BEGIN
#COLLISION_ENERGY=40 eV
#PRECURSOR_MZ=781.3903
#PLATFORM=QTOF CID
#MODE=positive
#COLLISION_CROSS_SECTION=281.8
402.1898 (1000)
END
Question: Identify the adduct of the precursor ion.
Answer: [2M+Na]+
Question: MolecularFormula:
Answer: C21H25N5O2
Question: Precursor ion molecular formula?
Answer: C42H50N10NaO4+
Question: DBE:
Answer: 12
